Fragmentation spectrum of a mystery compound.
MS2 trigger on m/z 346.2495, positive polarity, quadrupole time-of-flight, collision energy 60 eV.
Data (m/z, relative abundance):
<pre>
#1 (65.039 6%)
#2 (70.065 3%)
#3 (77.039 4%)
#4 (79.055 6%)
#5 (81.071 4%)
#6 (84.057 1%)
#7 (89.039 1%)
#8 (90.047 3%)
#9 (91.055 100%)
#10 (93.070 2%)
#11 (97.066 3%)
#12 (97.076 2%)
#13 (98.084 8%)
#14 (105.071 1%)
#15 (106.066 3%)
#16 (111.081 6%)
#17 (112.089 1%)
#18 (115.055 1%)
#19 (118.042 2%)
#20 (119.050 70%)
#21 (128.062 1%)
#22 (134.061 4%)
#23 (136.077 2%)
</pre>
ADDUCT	[M+H]+
NEUTRAL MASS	345.2416
PRECURSOR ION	C20H32N3O2+
FRAGMENTS	119.050 C8H7O+, 111.081 C7H11O+, 98.084 C5H10N2+, 91.055 C7H7+, 65.039 C5H5+
DIAGNOSTIC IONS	91.055 = benzyl/tropylium; 77.039 = phenyl
FORMULA	C20H31N3O2
RDBE	7
GROUPS	amide, methoxy, tertiary amine, benzene ring, piperazine
SMILES	COC1CCCCC1NC(=O)c1cccc(CN2CCN(C)CC2)c1
NAME	N-(2-methoxycyclohexyl)-3-[(4-methylpiperazin-1-yl)methyl]benzamide
